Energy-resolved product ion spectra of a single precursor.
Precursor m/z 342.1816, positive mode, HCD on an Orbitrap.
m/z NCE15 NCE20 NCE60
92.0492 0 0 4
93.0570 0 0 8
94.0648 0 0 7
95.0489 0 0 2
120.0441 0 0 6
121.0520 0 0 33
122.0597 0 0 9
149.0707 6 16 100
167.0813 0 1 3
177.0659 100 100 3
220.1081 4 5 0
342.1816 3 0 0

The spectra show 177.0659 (C9H9N2O2+) as the strongest signal at low energy, with 149.0707 (C8H9N2O+) taking its place at high energy.
- Which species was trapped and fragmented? [M+H]+
- Which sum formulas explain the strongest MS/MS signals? 177.0659 C9H9N2O2+; 149.0707 C8H9N2O+; 121.0520 C7H7NO+
- So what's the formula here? C19H23N3O3
- Please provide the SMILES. Cc1cc(C)cc(OCCNC(=O)Cn2nc(C3CC3)ccc2=O)c1
